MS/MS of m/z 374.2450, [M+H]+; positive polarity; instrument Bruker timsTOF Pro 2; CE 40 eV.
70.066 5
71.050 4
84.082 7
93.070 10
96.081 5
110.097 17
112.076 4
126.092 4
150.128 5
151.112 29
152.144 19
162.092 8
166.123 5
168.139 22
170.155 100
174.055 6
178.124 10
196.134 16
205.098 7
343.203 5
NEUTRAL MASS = 373.2365
FORMULA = C21H31N3O3
FRAGMENTS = 170.155 C10H20NO+, 168.139 C10H18NO+, 152.144 C10H18N+, 151.112 C10H15O+, 110.097 C7H12N+
SMILES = CNC(=O)c1cccc(CCNC(=O)N2CCCC(C3CCCCO3)C2)c1
NAME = N-{2-[3-(methylcarbamoyl)phenyl]ethyl}-3-(oxan-2-yl)piperidine-1-carboxamide
